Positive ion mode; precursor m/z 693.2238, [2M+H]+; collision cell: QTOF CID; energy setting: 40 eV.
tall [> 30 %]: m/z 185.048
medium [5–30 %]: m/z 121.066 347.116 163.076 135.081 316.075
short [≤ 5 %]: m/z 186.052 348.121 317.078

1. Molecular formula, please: C18H19ClN2O3
2. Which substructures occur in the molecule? amide; methoxy; benzene ring; aryl chloride
3. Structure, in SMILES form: CNC(=O)c1ccc(Cl)c(NC(=O)CCc2ccccc2OC)c1
